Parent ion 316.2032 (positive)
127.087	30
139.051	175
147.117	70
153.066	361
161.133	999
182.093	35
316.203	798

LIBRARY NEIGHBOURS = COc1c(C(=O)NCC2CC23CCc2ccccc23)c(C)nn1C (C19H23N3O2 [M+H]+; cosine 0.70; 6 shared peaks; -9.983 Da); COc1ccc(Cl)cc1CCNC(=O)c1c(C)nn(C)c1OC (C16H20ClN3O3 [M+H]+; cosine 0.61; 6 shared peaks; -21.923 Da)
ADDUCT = [M+H]+
CANDIDATE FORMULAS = C10H27ClFN7O (+3.0 ppm), C12H27F2N3O4 (-3.3 ppm), C18H25N3O2 (+4.0 ppm), C13H26ClN7 (+6.7 ppm), C23H25N (-8.8 ppm); 19 CHNOPSFCl formulas within 10 ppm
FORMULA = C18H25N3O2
GROUPS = amide, methoxy, benzene ring, pyrazole
SMILES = COc1c(C(=O)NCCc2c(C)cc(C)cc2C)c(C)nn1C
NAME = 5-methoxy-1,3-dimethyl-N-[2-(2,4,6-trimethylphenyl)ethyl]-1H-pyrazole-4-carboxamide
INSTRUMENT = Bruker timsTOF Pro 2
COLLISION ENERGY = 20 eV
CCS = 178.7
